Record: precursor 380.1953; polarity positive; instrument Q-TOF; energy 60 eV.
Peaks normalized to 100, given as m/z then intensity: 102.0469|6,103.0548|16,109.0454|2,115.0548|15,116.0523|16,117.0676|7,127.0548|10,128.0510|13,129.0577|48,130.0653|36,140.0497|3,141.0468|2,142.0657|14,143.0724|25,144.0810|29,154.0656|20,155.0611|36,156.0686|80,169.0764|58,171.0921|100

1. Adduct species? [M+H]+
2. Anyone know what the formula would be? C20H24F3N3O
3. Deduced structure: CN(C)c1cc(C(=O)N(C)C2CCCCC2C(F)(F)F)nc2ccccc12
